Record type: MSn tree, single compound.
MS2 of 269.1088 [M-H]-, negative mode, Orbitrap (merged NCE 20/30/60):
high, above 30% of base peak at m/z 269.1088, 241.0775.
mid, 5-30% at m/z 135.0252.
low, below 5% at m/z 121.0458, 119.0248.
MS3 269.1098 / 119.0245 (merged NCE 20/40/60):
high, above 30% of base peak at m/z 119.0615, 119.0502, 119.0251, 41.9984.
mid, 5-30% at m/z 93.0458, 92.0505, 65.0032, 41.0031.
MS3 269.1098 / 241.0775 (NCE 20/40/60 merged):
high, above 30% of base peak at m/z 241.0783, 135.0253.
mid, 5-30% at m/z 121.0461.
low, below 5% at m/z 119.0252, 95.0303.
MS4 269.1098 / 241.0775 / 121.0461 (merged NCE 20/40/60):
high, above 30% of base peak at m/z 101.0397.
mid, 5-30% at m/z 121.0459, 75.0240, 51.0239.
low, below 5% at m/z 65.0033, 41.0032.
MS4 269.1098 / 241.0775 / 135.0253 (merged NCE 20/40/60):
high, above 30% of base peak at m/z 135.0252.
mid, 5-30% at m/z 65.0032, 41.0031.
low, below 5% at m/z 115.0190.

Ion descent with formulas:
C16H14FN2O-, minus C10H11F gives C6H3N2O-
C16H14FN2O-, minus C2H4 gives C14H10FN2O-, minus C6H4N2O gives C8H6F-
C16H14FN2O-, minus C2H4 gives C14H10FN2O-, minus C6H6N2 gives C8H4FO-
Formula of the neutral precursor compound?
C16H15FN2O
Structure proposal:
C(=O)(Nc1ccncc1)C1(c2ccc(F)cc2)CCC1
